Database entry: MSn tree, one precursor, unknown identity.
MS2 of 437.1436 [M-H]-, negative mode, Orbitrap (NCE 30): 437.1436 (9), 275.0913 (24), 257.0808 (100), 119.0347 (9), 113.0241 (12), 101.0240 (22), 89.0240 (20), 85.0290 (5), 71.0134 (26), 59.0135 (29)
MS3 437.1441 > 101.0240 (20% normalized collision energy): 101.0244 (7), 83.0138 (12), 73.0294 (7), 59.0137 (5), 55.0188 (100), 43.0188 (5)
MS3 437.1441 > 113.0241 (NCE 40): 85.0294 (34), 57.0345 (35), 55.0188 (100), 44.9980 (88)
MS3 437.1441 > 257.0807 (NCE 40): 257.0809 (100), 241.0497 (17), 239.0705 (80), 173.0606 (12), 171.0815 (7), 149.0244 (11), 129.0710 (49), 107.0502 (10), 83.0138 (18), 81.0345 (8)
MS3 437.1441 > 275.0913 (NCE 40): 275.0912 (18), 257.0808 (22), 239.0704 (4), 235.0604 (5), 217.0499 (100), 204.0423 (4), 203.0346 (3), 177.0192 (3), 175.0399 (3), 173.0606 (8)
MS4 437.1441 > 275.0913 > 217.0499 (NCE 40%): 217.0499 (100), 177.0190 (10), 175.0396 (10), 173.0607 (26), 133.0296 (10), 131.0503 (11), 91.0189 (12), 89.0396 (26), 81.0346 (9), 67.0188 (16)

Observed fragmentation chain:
C21H25O10- -(C17H20O7)-> C4H5O3-
C21H25O10- -(C16H20O7)-> C5H5O3-
C21H25O10- -(C6H12O6)-> C15H13O4-
C21H25O10- -(C6H10O5)-> C15H15O5- -(C3H6O)-> C12H9O4-
FORMULA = C21H26O10
CLASS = Organoheterocyclic compounds > Benzopyrans > 1-benzopyrans
SMILES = O(C1OC(CO)C(O)C(O)C1O)C(C)(C)C1Cc2c(cc3oc(C)cc(=O)c3c2O)O1
NAME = Monnieriside g
